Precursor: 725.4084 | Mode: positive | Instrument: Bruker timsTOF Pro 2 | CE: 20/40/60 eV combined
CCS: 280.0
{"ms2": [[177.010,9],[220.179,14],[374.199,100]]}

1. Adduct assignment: [2M+Na]+
2. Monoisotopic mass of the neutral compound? 351.2093
3. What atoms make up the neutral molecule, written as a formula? C17H29N5OS
4. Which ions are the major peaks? 374.199 C17H29N5NaOS+, 220.179 C11H23N3Na+, 177.010 C6H6N2NaOS+
5. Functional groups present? tertiary amine; urea; piperidine; thiazole
6. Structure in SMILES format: CN1CCC(N2CCC(NC(=O)NCCc3nccs3)CC2)CC1
